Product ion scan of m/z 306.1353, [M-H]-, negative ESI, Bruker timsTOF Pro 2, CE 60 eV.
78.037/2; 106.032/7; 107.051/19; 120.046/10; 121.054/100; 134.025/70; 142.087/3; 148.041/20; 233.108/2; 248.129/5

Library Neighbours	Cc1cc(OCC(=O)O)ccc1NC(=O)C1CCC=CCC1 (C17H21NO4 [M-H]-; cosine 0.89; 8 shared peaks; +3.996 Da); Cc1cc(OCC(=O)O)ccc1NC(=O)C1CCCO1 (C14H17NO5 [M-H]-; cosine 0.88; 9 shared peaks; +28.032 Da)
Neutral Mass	307.1420
Candidate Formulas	C16H21NO5 (+2.0 ppm), C17H17N5O (-2.4 ppm), C11H22ClN5O3 (+4.8 ppm); 24 CHNOPSFCl formulas within 10 ppm
Formula	C16H21NO5
Groups	carboxylic acid, amide, benzene ring
Smiles	Cc1cc(OCC(=O)O)ccc1NC(=O)C1(C)CCCOC1
